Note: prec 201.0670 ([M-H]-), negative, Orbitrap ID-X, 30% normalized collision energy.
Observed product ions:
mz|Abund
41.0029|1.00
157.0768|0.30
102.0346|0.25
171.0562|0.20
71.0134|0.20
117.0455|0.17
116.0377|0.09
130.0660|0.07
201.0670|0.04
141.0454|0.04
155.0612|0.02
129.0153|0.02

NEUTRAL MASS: 202.0742
FORMULA: C11H10N2O2
NAME: 1-(2-Cyanophenyl)azetidine-3-carboxylic acid
SMILES: N#Cc1ccccc1N1CC(C(=O)O)C1
